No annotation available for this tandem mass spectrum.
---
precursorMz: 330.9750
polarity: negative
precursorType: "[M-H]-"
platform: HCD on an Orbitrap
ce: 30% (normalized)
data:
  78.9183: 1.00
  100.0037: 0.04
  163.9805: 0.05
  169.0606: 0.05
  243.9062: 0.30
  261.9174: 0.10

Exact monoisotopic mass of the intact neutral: 331.9830
Precursor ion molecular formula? C11H12BrN2O3S-
What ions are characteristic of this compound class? 78.9183 = bromide
Give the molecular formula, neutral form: C11H13BrN2O3S
Substructures: amide, morpholine, thiophene, aryl bromide
Q: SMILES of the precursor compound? O=C(NCC(=O)N1CCOCC1)c1csc(Br)c1
